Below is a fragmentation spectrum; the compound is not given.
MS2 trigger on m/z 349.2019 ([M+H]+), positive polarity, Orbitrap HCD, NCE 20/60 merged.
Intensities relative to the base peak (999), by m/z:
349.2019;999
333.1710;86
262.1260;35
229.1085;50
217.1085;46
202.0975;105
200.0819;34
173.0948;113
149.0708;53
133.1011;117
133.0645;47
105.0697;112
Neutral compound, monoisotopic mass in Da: 348.1950. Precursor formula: C21H25N4O+. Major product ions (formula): 333.1710 C20H21N4O+; 202.0975 C11H12N3O+; 173.0948 C10H11N3+; 133.1011 C10H13+; 105.0697 C8H9+. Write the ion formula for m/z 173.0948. C10H11N3+. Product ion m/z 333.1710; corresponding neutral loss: CH4. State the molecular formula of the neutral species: C21H24N4O. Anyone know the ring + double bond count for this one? 12. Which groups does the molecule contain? amide; benzene ring; pyridine; pyrazole. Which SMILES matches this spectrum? Cc1cc(C)n(-c2ccc(C(=O)NCc3ccc(C(C)C)cc3)cn2)n1. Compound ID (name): 6-(3,5-DIMETHYL-1H-PYRAZOL-1-YL)-N-{[4-(PROPAN-2-YL)PHENYL]METHYL}PYRIDINE-3-CARBOXAMIDE.
